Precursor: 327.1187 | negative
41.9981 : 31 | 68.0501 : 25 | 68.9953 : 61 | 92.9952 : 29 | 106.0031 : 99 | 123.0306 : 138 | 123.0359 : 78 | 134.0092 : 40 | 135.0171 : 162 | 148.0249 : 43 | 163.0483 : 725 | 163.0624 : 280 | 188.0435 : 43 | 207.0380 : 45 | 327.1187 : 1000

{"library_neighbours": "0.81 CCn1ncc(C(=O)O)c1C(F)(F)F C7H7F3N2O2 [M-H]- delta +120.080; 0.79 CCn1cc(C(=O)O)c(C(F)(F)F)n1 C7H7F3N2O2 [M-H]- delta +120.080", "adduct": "[M-H]-", "candidate_formulas": "C13H15F3N6O (+0.1 ppm), C23H17FO (-1.1 ppm), C11H20N8S2 (+2.3 ppm), C13H23F2O5P (+2.6 ppm), C10H17ClN10O (-4.7 ppm); 31 CHNOPSFCl formulas within 5 ppm", "formula": "C13H15F3N6O", "diagnostic_ions": "41.9981 = cyanate", "smiles": "CCn1cc(C(=O)Nc2nnc(C)n2C2CC2)c(C(F)(F)F)n1", "instrument": "Orbitrap ID-X", "collision_energy": "merged NCE 20/30/60"}
